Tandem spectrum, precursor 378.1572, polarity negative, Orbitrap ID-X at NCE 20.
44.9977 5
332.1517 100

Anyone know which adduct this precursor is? [M+HCOO]-
Neutral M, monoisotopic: 333.1590
Formula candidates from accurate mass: C19H19N5O (+0.1 ppm), C15H24FNO6 (+0.7 ppm), C10H25ClFN5O4 (+3.3 ppm), C14H19F4N5 (+4.0 ppm); 19 CHNOPSFCl formulas within 5 ppm
Empirical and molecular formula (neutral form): C19H19N5O
What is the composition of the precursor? C20H20N5O3-
Major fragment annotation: 332.1517 C19H18N5O-
Annotation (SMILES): n1cc(C(=O)Nc2cccc(-c3ccn[nH]3)c2)ccc1N1CCCC1
